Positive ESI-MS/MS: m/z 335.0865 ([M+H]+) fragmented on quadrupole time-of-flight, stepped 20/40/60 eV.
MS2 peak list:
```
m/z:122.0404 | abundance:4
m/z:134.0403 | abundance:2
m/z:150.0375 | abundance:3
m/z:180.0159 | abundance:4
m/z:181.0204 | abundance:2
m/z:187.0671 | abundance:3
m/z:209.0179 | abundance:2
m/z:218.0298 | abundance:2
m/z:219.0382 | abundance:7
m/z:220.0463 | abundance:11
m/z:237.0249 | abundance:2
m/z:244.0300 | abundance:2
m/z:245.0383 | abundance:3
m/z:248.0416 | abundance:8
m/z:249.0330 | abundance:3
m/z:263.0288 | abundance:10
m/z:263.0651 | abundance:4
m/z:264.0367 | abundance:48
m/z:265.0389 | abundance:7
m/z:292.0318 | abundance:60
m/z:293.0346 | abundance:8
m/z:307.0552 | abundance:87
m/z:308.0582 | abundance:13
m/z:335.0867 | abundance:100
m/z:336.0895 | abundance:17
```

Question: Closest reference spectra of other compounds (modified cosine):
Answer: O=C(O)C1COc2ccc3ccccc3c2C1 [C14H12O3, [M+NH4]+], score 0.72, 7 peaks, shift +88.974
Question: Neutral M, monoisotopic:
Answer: 334.0787
Question: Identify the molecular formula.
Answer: C16H15FN2O3S
Question: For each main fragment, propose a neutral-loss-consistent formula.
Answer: 307.0552 C14H12FN2O3S+, 292.0318 C13H9FN2O3S+, 264.0367 C12H9FN2O2S+, 263.0651 C13H12FN2OS+, 263.0288 C12H8FN2O2S+, 248.0416 C12H9FN2OS+, 219.0382 C11H8FN2S+
Question: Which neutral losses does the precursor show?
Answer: C2H4 (ethylene) to 307.0552
Question: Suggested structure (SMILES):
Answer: n1c(-c2ccc(OC)c(F)c2)cn2c(C)c(C(=O)OCC)sc12
